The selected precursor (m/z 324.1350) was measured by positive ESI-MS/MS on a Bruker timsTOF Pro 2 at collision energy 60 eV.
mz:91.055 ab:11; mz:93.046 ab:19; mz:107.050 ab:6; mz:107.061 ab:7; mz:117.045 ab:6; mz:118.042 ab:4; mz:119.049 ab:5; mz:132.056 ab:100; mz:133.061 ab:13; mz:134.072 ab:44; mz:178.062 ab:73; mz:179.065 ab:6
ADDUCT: [M+H]+
NEUTRAL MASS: 323.1270
CANDIDATE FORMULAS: C18H17N3O3 (+2.3 ppm), C10H18F5N3O3 (+2.8 ppm), C11H14FN9O2 (+7.0 ppm); 43 CHNOPSFCl formulas within 10 ppm
FORMULA: C18H17N3O3
SMILES: Cn1cnc2cc(C(=O)OCC3CCOc4ccccc43)cnc21
